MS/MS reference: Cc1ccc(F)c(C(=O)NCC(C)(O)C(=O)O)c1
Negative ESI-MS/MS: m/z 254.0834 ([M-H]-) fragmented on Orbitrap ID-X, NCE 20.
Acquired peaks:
[
  254.0828 / 100
  188.0711 / 15
  208.0774 / 10
  146.0606 / 8
  152.0511 / 4
  216.0660 / 3
  41.9981 / 3
  44.9977 / 3
  190.0868 / 2
  178.0504 / 2
]
